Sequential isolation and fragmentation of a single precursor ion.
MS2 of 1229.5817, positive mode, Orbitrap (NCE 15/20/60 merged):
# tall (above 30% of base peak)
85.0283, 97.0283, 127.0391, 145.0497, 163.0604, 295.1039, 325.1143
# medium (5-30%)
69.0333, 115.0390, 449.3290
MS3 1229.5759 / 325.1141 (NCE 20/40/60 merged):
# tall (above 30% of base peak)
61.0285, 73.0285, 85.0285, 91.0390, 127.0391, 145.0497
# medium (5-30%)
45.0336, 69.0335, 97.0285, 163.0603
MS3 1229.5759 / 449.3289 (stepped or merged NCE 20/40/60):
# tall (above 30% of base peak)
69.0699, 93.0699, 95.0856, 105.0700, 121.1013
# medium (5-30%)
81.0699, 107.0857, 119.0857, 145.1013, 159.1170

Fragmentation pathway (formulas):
C56H93O29+, minus C44H72O19 gives C12H21O10+
C56H93O29+, minus C29H48O24 gives C27H45O5+
Which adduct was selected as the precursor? [M+H]+. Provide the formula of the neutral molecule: C56H92O29. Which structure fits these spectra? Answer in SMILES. CC1CCC2(OC1)OC1C(O)C3C4CCC5CC(OC6OC(CO)C(OC7OC(CO)C(O)C(OC8OCC(O)C(O)C8O)C7OC7OC(CO)C(O)C(OC8OC(CO)C(O)C(O)C8O)C7O)C(O)C6O)C(O)CC5(C)C4CCC3(C)C1C2C. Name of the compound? Digitonin.
